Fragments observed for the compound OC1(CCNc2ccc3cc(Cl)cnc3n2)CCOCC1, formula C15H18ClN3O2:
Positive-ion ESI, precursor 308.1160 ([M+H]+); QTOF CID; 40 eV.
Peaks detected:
          mz          int   assignment
--------------------------------------
     192.033         1000    C9H7ClN3+
     180.033          290    C8H7ClN3+
     163.006          108    C8H4ClN2+
      91.055           21        C7H7+
      81.070           79        C6H9+
      79.054           24        C6H7+
      77.039           26        C6H5+
CCS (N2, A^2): 171.4
